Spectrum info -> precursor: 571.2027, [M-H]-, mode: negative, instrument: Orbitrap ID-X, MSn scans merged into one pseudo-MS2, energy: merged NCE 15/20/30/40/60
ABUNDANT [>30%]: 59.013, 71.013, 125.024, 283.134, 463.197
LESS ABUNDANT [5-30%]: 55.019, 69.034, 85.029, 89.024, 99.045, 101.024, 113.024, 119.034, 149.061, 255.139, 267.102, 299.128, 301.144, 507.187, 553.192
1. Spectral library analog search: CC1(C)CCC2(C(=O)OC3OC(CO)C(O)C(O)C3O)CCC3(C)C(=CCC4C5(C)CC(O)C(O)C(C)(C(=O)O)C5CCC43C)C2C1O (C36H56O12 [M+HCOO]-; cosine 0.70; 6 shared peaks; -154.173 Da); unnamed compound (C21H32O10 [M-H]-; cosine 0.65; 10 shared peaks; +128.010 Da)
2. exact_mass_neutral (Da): 572.2105
3. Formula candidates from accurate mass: C26H36O14 (-0.9 ppm), C25H33N8O4PS (+2.9 ppm), C37H33O4P (-2.9 ppm), C24H40ClF6O2PS (+3.6 ppm), C32H33N2O6P (+4.1 ppm); 314 CHNOPSFCl formulas within 5 ppm
4. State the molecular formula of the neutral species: C26H36O14
5. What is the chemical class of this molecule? Prenol lipids
6. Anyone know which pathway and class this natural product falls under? Terpenoids / Triterpenoids
7. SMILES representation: C=C1C(O)C2(O)OCC34C(CC5C(C)=CC(OC6OC(CO)C(O)C(O)C6O)C(O)C5(C)C23)OC(=O)C(O)C14O
8. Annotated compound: Eurycomanol 2-O-
9. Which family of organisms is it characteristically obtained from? Simaroubaceae
